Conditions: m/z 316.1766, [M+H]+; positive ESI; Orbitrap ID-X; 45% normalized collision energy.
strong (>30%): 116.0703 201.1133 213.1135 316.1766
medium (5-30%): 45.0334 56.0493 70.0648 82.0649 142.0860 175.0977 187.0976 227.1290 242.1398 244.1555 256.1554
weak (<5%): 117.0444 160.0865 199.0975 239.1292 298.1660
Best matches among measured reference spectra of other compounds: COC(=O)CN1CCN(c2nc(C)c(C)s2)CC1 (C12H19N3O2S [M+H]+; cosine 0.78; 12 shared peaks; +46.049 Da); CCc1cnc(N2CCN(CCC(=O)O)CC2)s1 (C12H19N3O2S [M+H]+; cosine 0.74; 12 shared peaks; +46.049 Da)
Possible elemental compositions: C16H21N5O2 (-0.6 ppm), C8H23ClFN9O (-1.6 ppm), C15H25NO6 (+3.6 ppm), C10H27Cl2N7 (-3.7 ppm); 12 CHNOPSFCl formulas within 5 ppm
Neutral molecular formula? C16H21N5O2
Annotate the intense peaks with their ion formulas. 256.1554 C14H18N5+; 244.1555 C13H18N5+; 227.1290 C13H15N4+; 213.1135 C12H13N4+; 201.1133 C11H13N4+; 142.0860 C7H12NO2+; 116.0703 C5H10NO2+; 45.0334 C2H5O+
Degrees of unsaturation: 9
Substructures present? amide, methoxy, piperazine, pyrimidine
Proposed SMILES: O=C(COC)N1CCN(c2cc(-n3cccc3)nc(C)n2)CC1
